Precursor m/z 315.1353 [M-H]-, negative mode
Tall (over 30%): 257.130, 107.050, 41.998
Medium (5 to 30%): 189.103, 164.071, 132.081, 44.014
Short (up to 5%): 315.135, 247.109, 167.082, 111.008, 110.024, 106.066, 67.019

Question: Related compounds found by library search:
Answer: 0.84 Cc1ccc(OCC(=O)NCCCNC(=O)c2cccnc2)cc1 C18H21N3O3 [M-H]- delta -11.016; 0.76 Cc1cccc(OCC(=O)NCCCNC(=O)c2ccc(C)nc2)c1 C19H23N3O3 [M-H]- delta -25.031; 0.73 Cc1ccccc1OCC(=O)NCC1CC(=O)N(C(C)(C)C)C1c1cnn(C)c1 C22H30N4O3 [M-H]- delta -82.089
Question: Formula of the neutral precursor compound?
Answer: C17H20N2O4
Question: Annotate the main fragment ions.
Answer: 257.130 C15H17N2O2-, 189.103 C11H13N2O-, 164.071 C9H10NO2-, 132.081 C9H10N-, 107.050 C7H7O-, 106.066 C7H8N-, 44.014 CH2NO-, 41.998 CNO-
Question: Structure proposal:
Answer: Cc1ccccc1OCC(=O)NCCCNC(=O)c1ccco1
Question: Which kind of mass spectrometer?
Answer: Orbitrap ID-X
Question: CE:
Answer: NCE 30%
